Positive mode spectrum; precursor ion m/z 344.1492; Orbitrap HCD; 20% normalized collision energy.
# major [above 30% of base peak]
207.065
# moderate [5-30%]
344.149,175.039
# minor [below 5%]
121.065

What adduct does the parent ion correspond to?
[M+H]+
Elemental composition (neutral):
C19H21NO5
Product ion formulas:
207.065 C11H11O4+, 175.039 C10H7O3+, 121.065 C8H9O+
So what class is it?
Phenylpropanoids and polyketides / Cinnamic acids and derivatives
What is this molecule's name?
N-Trans-Sinapoyltyramine
Propose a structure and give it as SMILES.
COc1cc(C=CC(=O)NCCc2ccc(O)cc2)cc(OC)c1O
